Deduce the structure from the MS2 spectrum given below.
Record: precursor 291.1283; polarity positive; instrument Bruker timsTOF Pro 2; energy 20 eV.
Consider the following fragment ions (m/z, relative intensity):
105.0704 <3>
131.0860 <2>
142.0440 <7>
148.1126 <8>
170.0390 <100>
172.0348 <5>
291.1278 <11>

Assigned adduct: [M+H]+. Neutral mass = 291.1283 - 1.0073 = 290.1210 Da.
Candidates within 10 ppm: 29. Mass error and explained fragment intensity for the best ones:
C11H19FN4O2S -0.9 ppm, 100%
C12H23N2O2PS -2.6 ppm, 100%
C14H18N4OS +3.1 ppm, 100%
C10H18N4O6 -5.6 ppm, 98%
Result: C14H18N4OS (+3.1 ppm, RDBE 8). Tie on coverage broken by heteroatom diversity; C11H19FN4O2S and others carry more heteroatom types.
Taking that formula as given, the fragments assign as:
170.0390 C6H8N3OS+, loss of C8H11N
148.1126 C10H14N+, loss of C4H5N3OS
142.0440 C5H8N3S+, loss of C9H11NO
105.0704 C8H9+, loss of C6H10N4OS
Substructure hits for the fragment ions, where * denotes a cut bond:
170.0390 *C(=O)C(C)Sc1nncn1C
142.0440 *C(C)Sc1nncn1C
105.0704 *CCc1ccccc1
Final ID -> CC(Sc1nncn1C)C(=O)NCCc1ccccc1 | C14H18N4OS
Spatial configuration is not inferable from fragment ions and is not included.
